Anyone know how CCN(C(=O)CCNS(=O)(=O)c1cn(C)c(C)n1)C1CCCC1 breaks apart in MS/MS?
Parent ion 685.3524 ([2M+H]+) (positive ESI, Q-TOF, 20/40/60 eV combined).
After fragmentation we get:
Weak: [159.022 [C5H7N2O2S+] / 174.031 / 177.030 / 177.033]
Medium: [97.077 [C5H9N2+] / 114.129 [C7H16N+] / 176.049]
Strong: [343.180 [C15H27N4O3S+]]
Ion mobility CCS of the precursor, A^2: 253.2
